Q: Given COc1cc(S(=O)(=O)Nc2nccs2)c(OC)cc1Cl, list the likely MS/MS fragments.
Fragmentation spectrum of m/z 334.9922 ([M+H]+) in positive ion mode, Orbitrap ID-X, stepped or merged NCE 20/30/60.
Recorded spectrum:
ions = [(95.0488, 44), (108.0567, 59), (143.0258, 97), (159.0205, 27), (171.0208, 100), (187.0157, 48), (252.9934, 78), (334.9921, 83)]
